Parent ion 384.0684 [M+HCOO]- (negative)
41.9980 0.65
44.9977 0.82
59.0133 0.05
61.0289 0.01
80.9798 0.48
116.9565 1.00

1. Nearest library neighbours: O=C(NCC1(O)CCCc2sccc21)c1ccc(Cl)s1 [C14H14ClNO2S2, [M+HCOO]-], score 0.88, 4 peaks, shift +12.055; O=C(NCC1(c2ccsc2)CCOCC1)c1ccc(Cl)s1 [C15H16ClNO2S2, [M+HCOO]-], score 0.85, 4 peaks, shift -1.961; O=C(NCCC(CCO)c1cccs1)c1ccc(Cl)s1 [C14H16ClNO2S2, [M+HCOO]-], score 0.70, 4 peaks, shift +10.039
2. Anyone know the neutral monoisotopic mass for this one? 339.0696
3. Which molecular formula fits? C16H18ClNO3S
4. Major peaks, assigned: 116.9565 C4H2ClS-, 80.9798 C4HS-, 59.0133 C2H3O2-, 41.9980 CNO-
5. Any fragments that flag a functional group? 41.9980 = cyanate
6. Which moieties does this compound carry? amide, alcohol, benzene ring, thiophene, aryl chloride
7. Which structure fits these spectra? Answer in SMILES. Cc1ccc(C(CNC(=O)c2ccc(Cl)s2)OCCO)cc1
8. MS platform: Orbitrap ID-X
9. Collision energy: 60% (normalized)
